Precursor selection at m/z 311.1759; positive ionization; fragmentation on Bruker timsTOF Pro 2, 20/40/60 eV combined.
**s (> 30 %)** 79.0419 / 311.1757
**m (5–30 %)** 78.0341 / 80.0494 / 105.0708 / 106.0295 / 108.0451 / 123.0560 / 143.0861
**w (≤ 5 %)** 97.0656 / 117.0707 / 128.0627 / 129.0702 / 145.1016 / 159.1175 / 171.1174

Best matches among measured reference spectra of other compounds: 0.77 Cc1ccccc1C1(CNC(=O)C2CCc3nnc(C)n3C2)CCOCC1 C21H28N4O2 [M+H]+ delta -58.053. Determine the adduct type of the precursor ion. [M+H]+. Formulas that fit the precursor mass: C19H22N2O2 (+1.6 ppm), C13H24F2N2O4 (-5.8 ppm), C17H21F3N2 (+9.5 ppm); 25 CHNOPSFCl formulas within 10 ppm. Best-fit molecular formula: C19H22N2O2. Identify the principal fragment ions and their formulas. 143.0861 C11H11+; 123.0560 C6H7N2O+; 108.0451 C6H6NO+; 106.0295 C6H4NO+; 105.0708 C8H9+; 80.0494 C5H6N+; 79.0419 C5H5N+; 78.0341 C5H4N+. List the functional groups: amide, benzene ring, pyridine. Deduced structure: c1ncccc1C(=O)NCC1(c2ccccc2C)CCOCC1.
